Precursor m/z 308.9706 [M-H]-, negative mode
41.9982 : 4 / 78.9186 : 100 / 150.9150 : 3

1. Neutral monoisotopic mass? 309.9775
2. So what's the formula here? C12H11BrN2OS
3. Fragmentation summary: 78.9186 Br-, 41.9982 CNO-
4. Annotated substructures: amide, pyridine, thiophene, aryl bromide
5. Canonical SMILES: O=C(NCCc1cccs1)c1cncc(Br)c1
6. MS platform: Orbitrap ID-X
7. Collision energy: 60% (normalized)
